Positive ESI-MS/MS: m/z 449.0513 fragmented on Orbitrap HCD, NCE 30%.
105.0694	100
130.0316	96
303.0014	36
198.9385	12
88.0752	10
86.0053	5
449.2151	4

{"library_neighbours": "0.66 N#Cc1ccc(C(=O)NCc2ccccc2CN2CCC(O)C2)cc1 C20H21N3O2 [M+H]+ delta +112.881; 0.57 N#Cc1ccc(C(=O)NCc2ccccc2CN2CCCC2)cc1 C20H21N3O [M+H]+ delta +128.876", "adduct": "[M+H]+", "formula": "C20H21BrN2O3S", "fragments": "303.0014 C15H12BrO2+; 198.9385 C7H4BrO2+; 130.0316 C5H8NOS+; 105.0694 C8H9+; 88.0752 C4H10NO+; 86.0053 C3H4NS+", "smiles": "O=C(NC(=S)N1CCOCC1)c1ccc(OCCc2ccccc2)c(Br)c1"}
